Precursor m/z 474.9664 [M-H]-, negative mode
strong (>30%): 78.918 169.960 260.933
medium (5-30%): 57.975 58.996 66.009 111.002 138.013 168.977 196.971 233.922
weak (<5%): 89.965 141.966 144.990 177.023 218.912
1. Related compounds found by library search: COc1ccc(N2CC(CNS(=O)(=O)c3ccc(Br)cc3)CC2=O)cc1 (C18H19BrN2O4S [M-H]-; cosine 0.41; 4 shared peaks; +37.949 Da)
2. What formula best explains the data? C14H17BrN6O2S3
3. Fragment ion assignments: 218.912 C6H4BrO2S-; 138.013 C5H4N3S-; 111.002 C4H3N2S-; 78.918 Br-; 58.996 C2H3S-
4. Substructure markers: 78.918 = bromide
5. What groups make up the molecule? sulfonamide; guanidine; thioether; benzene ring; thiazole; aryl bromide
6. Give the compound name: Ebrotidine
7. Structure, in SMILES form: NC(N)=Nc1nc(CSCCN=CNS(=O)(=O)c2ccc(Br)cc2)cs1
8. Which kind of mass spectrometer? Orbitrap ID-X
9. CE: NCE 60
